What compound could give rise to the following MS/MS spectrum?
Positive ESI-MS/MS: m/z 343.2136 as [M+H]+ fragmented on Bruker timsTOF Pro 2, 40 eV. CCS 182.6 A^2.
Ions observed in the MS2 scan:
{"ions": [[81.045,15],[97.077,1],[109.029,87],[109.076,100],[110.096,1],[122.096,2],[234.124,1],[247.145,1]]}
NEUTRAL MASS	342.2056
PRECURSOR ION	C19H27N4O2+
FRAGMENTS	109.076 C6H9N2+; 109.029 C6H5O2+; 81.045 C4H5N2+
FORMULA	C19H26N4O2
RDBE	9
GROUPS	amide, secondary amine, piperidine, furan, imidazole
SMILES	CCn1ccnc1CN(C(=O)c1ccoc1C)C1CC12CCNCC2
